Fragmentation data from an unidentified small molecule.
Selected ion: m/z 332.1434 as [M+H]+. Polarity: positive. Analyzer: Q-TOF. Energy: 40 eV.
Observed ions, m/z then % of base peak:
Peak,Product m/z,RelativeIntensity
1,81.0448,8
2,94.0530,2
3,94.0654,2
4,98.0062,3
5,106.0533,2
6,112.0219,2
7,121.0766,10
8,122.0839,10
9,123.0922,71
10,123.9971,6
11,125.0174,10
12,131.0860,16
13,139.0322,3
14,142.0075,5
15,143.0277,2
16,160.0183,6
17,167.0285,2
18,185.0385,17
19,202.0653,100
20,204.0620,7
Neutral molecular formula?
C17H21N3O2S
Identify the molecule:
N-(5-methyl-2,3-dihydro-1H-inden-1-yl)-4H,5H,6H,7H-pyrazolo[1,5-a]pyridine-3-sulfonamide
Resolved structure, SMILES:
Cc1ccc2c(c1)CCC2NS(=O)(=O)c1cnn2c1CCCC2
